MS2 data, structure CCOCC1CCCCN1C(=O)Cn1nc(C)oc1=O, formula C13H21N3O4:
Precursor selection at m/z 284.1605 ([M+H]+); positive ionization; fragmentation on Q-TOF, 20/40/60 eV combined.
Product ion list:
82.0662 3
96.0816 3
98.0973 7
124.0742 2
126.0924 12
153.1031 3
166.1112 5
194.1297 31
197.0930 3
238.1199 100
284.1616 5
